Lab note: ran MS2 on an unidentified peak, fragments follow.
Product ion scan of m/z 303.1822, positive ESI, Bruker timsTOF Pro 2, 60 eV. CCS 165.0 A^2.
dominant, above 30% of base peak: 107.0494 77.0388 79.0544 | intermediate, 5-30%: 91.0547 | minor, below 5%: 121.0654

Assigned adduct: [M+H]+. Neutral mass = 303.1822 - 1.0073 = 302.1749 Da.
Elemental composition C16H22N4O2 (+2.1 ppm, RDBE 8), picked from 16 formulas within 10 ppm.
Explained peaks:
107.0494 C7H7O+, loss of C9H16N4O
91.0547 C7H7+, loss of C9H16N4O2; benzyl/tropylium
79.0544 C6H7+, loss of C10H16N4O2
77.0388 C6H5+, loss of C10H18N4O2; phenyl
These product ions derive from n1(CCNC(=O)NCc2ccccc2OC(C)C)ccnc1, molecular formula C16H22N4O2.
